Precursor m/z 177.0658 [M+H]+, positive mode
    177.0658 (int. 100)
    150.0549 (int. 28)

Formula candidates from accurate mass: C9H8N2O2 (-0.3 ppm), C4H9ClN6 (+4.6 ppm)
Formula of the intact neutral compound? C9H8N2O2
Translate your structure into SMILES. Cc1ncn2ccc(C(=O)O)cc12
So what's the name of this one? 1-methylimidazo[1,5-a]pyridine-7-carboxylic acid
Instrument: Orbitrap ID-X
Which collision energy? NCE 20%
